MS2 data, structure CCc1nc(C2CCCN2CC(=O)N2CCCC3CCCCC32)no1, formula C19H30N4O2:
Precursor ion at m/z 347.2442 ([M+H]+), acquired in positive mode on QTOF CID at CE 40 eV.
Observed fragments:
(180.1137, 100) (C9H14N3O+)
(82.0651, 60) (C5H8N+)
(70.0652, 33) (C4H8N+)
(249.1968, 19) (C15H25N2O+)
(84.0807, 13) (C5H10N+)
(124.0871, 13) (C6H10N3+)
(138.1284, 6) (C9H16N+)
(152.1435, 2) (C10H18N+)
CCS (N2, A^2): 187.4
